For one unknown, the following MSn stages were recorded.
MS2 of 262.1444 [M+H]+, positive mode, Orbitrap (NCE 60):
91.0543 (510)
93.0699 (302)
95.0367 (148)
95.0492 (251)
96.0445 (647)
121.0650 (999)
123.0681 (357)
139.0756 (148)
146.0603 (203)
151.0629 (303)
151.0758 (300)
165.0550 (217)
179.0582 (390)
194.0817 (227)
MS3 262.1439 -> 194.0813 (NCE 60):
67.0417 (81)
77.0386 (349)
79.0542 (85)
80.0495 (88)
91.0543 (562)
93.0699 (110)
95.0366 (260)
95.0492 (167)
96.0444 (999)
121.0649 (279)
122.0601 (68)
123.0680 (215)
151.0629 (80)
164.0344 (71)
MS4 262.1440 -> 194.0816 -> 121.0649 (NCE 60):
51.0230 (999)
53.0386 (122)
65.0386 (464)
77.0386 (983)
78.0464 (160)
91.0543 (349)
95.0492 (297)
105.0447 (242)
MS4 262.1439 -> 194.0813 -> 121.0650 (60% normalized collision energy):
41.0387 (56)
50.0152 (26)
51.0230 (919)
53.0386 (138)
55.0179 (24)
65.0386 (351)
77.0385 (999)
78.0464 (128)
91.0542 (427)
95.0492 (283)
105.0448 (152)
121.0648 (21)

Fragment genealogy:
C15H20NO3+ -(C5H8)-> C10H12NO3+ -(C2H3NO2)-> C8H9O+
C15H20NO3+ -(C5H8)-> C10H12NO3+ -(C2H3NO2)-> C8H9O+
What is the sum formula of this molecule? C15H19NO3. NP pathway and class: Alkaloids > Pseudoalkaloids > Isoindole alkaloids. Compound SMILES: COc1c(C)c(OCC=C(C)C)cc2c1CNC2=O. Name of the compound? Zinnimidine.
